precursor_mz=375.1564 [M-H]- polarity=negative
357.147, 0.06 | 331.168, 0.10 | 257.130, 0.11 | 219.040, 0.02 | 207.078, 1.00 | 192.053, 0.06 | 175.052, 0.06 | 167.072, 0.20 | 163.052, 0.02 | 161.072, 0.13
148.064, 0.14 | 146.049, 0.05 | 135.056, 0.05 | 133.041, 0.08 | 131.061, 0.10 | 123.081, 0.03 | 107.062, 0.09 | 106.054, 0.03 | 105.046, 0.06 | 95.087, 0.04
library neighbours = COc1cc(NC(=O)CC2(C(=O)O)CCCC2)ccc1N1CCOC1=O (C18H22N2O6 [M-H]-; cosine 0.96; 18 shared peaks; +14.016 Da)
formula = C19H24N2O6
fragments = 207.078 C10H11N2O3-, 167.072 C9H11O3-, 148.064 C8H8N2O-
smiles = N1(c2ccc(NC(=O)CC3(C(=O)O)CCCCC3)cc2OC)CCOC1=O
instrument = Bruker timsTOF Pro 2
collision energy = 40 eV
ccs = 198.4
